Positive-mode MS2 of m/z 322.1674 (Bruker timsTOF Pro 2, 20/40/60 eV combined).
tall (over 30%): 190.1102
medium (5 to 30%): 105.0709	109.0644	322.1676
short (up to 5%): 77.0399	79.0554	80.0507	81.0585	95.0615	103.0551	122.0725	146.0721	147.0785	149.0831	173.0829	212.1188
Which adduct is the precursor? [M+H]+. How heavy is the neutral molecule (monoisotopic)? 321.1590. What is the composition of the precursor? C18H20N5O+. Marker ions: 77.0399 = phenyl. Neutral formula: C18H19N5O. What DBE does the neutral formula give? 12. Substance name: N-[3-methyl-1-(6-methylpyridazin-3-yl)-1H-pyrazol-5-yl]-2-(3-methylphenyl)acetamide. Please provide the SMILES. n1c(C)cc(NC(=O)Cc2cccc(C)c2)n1-c1ccc(C)nn1.
